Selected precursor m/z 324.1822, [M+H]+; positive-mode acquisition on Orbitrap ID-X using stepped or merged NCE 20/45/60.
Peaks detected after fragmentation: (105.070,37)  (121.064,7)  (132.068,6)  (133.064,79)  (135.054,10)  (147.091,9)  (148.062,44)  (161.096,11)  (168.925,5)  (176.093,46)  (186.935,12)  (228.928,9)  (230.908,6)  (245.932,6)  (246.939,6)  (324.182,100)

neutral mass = 323.1746
formula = C18H21N5O
precursor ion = C18H22N5O+
smiles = CCOc1ccc2c(c1)CCN(c1ncnc3c1ncn3CC)C2
name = 6-ethoxy-2-(9-ethyl-9H-purin-6-yl)-1,2,3,4-tetrahydroisoquinoline
